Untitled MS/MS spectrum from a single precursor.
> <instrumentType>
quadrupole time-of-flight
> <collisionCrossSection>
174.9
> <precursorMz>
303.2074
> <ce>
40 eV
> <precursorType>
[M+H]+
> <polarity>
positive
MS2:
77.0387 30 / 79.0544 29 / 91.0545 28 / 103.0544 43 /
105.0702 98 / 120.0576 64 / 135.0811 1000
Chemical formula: C18H26N2O2. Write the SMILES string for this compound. COc1cc(CN2CCC(NC(=O)C3CC3)CC2)ccc1C.
